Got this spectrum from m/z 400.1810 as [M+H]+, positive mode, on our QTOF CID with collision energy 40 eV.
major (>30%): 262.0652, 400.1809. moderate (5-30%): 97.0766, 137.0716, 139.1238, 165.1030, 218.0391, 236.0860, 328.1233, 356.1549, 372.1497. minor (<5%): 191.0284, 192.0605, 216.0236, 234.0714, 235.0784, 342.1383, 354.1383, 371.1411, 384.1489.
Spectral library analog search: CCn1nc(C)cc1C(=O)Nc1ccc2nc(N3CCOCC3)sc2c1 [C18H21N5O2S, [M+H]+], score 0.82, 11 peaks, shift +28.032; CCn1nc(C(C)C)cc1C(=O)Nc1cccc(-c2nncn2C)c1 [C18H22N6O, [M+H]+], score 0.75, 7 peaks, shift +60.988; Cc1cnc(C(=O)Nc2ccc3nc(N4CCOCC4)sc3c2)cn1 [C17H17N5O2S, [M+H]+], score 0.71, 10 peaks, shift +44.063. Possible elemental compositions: C20H25N5O2S (+2.1 ppm), C14H27F2N5O4S (-3.7 ppm), C13H28ClFN7O2P (+5.7 ppm), C17H21N9O3 (-7.5 ppm), C13H30N5O5PS (+8.0 ppm); 93 CHNOPSFCl formulas within 10 ppm. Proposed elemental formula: C20H25N5O2S. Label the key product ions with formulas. 372.1497 C18H22N5O2S+, 218.0391 C10H8N3OS+, 137.0716 C7H9N2O+. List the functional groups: amide; benzene ring; morpholine; pyrazole; thiazole. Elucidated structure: CCn1nc(C(C)C)cc1C(=O)Nc1ccc2nc(N3CCOCC3)sc2c1.
